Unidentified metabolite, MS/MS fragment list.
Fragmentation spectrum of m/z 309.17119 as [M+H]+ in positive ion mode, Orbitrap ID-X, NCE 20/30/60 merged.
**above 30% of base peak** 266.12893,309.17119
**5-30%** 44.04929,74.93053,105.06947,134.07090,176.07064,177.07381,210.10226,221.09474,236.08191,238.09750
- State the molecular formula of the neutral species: C18H20N4O
- Predicted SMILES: CCOc1ccccc1-c1c(C#N)c(N)nc2c1CN(C)CC2
